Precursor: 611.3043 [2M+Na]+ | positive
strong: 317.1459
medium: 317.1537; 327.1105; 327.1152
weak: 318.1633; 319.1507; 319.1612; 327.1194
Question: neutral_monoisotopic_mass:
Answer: 294.1580
Question: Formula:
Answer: C15H22N2O4
Question: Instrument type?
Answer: Bruker timsTOF Pro 2
Question: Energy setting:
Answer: 40 eV
Question: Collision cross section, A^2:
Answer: 245.7
